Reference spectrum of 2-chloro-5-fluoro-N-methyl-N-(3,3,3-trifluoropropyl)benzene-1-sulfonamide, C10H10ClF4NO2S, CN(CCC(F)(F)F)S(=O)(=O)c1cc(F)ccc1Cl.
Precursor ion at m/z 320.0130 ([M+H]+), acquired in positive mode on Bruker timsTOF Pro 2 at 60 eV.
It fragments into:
[128.9909,100] / [108.9846,70] / [74.0152,15] / [93.0137,11] / [156.9969,11] / [126.0538,5] / [94.0216,4]
Ion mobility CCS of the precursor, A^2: 150.9
